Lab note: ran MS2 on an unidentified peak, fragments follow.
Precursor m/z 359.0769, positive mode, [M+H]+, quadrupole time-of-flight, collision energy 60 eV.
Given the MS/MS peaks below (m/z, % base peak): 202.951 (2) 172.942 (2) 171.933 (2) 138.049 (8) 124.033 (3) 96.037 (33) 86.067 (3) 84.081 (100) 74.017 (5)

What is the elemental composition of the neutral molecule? C15H20BrFN2O2
Structure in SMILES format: CN(C(=O)CCOc1ccc(Br)cc1F)C1CCNCC1
Record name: 3-(4-bromo-2-fluorophenoxy)-N-methyl-N-(piperidin-4-yl)propanamide
